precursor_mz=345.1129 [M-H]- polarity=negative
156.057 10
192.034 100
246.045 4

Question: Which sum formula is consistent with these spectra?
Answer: C17H19ClN4O2
Question: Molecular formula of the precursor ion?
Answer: C17H18ClN4O2-
Question: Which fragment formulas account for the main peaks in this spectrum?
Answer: 246.045 C12H9ClN3O-, 192.034 C9H7ClN3-, 156.057 C9H6N3-
Question: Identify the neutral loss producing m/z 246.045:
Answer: C5H9NO
Question: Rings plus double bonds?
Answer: 10
Question: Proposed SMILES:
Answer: CC1CC1C(=O)NCCC(=O)Nc1ccc(-n2ccnc2)c(Cl)c1
Question: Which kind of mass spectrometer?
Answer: Bruker timsTOF Pro 2
Question: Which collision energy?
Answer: 40 eV
Question: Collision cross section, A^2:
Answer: 189.5
